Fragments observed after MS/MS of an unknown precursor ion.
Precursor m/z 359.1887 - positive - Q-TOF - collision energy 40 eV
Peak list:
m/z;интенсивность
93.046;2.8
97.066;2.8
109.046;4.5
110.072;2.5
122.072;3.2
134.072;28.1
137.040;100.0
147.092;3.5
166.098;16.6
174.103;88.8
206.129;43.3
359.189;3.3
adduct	[M+H]+
precursor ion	C19H24FN4O2+
formula	C19H23FN4O2
smiles	COC1CC(CNC(=O)c2cccc(C)c2F)N(c2cc(C)ncn2)C1
name	2-fluoro-N-{[(2S,4S)-4-methoxy-1-(6-methylpyrimidin-4-yl)pyrrolidin-2-yl]methyl}-3-methylbenzamide
